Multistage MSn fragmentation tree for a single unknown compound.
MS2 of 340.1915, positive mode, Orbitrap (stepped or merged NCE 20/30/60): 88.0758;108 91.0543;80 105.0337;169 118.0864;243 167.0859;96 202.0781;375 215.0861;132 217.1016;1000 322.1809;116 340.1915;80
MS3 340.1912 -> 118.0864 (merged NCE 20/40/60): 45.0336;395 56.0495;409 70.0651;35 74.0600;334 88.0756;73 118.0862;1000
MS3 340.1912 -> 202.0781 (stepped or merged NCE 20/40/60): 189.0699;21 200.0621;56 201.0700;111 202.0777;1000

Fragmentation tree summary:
C21H26NO3+ -(C16H14O)-> C5H12NO2+
C21H26NO3+ -(C5H16NO3)-> C16H10+
ADDUCT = [M+H]+
FORMULA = C21H25NO3
SMILES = OCCN(CC#CCC(O)(c1ccccc1)c1ccccc1)CCO
